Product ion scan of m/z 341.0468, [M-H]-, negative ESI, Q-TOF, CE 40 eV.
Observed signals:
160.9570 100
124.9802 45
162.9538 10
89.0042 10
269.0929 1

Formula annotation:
C15H16Cl2N2O3
Can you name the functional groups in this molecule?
amide; lactam; phenol; benzene ring; aryl chloride
Structure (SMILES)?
O=C(NCC1CC(=O)N(C2CC2)C1)c1c(O)cc(Cl)cc1Cl
